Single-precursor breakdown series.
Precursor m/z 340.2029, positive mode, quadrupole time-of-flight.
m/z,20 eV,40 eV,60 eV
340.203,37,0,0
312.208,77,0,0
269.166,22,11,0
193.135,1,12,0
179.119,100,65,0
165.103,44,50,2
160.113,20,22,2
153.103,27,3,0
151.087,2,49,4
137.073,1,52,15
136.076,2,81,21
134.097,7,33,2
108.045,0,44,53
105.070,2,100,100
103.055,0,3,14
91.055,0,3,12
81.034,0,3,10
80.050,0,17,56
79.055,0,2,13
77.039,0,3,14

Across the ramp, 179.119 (C10H15N2O+) is the base peak at the low end and 105.070 (C8H9+) at the high end.
ADDUCT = [M+H]+
FRAGMENTS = 312.208 C19H26N3O+; 269.166 C17H21N2O+; 193.135 C11H17N2O+; 179.119 C10H15N2O+; 165.103 C9H13N2O+; 160.113 C11H14N+; 153.103 C8H13N2O+; 151.087 C8H11N2O+
FORMULA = C20H25N3O2
SMILES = CCOc1cccc(CN2CCCNC(=O)C2Cc2ccccc2)n1
